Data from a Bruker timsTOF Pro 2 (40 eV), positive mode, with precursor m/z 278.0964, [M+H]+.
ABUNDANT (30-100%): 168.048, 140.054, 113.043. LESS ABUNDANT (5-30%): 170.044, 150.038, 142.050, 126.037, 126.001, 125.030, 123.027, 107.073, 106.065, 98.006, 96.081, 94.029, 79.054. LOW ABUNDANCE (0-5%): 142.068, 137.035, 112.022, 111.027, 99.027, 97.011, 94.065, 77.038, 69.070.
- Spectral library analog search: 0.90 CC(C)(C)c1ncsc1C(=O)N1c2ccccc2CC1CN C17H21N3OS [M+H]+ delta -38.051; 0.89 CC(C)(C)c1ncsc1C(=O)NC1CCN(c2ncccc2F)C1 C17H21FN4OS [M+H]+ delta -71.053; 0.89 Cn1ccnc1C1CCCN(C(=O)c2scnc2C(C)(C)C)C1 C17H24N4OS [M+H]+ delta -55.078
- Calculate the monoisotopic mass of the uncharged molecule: 277.0885
- Which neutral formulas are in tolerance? C7H14F3N3O5 (+2.1 ppm), C13H15N3O2S (+2.3 ppm), C8H10F3N7O (-2.8 ppm), C10H19ClF3NS (+4.5 ppm), C9H15N3O7 (-6.8 ppm); 31 CHNOPSFCl formulas within 10 ppm
- What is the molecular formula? C13H15N3O2S
- Does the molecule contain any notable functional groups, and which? amide; pyridine; thiazole
- Assigned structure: CC(C)(C)c1ncsc1C(=O)Nc1ncccc1O
- Which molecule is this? 4-tert-butyl-N-(3-hydroxypyridin-2-yl)-1,3-thiazole-5-carboxamide
